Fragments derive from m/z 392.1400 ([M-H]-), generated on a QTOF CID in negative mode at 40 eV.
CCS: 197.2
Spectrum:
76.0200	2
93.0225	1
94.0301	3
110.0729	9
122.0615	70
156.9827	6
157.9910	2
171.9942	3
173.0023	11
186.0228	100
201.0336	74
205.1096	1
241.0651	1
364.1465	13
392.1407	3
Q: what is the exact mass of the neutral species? 393.1471
Determine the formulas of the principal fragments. 201.0336 C7H9N2O3S-; 186.0228 C7H8NO3S-; 122.0615 C7H8NO-
Mass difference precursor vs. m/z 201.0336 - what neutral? C10H13N3O
Formula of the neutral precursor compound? C17H23N5O4S
Structure, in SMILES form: CCOc1ccc(S(=O)(=O)NC2CCCN(c3cc(C)nn3C)C2=O)cn1
